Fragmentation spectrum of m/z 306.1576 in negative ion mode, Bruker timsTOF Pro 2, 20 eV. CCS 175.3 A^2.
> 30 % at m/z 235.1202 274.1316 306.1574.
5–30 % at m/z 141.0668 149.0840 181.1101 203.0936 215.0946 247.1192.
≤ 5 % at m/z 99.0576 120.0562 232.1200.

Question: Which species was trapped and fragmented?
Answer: [M-H]-
Question: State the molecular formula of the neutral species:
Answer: C14H21N5O3
Question: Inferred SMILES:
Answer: COC1CC(c2nc(C)n[nH]2)N(C(=O)C2CN(C(C)=O)C2)C1
